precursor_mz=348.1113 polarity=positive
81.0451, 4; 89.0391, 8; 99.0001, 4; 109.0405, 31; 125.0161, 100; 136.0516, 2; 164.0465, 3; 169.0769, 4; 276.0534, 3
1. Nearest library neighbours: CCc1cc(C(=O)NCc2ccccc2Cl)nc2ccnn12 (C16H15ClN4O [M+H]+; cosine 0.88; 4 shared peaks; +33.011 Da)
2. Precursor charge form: [M+H]+
3. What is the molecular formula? C17H18ClN3O3
4. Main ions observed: 276.0534 C13H11ClN3O2+, 125.0161 C7H6Cl+, 109.0405 C5H5N2O+, 89.0391 C7H5+, 81.0451 C4H5N2+
5. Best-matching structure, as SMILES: O=C(c1cc(C(=O)O)nn1C)N(Cc1ccccc1Cl)CC1CC1
6. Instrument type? Bruker timsTOF Pro 2
7. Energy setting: 60 eV
8. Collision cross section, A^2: 179.6
